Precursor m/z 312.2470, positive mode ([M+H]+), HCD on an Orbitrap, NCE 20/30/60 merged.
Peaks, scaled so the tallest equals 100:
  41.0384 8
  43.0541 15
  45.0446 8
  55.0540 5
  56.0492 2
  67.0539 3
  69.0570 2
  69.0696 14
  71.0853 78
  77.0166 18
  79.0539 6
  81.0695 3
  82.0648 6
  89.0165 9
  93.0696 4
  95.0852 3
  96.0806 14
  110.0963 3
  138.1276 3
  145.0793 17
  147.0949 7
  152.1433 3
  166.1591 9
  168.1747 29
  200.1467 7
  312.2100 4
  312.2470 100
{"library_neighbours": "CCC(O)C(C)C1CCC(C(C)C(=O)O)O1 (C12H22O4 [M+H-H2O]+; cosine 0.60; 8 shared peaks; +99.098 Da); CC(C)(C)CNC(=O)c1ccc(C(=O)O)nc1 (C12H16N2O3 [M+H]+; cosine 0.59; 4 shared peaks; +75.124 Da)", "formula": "C17H33N3S", "fragments": "168.1747 C11H22N+, 145.0793 C6H13N2S+, 71.0853 C5H11+", "groups": "thiol", "smiles": "CCC(C)(C)C1CCC2(CC1)N=C(S)N(CCC(C)C)N2"}
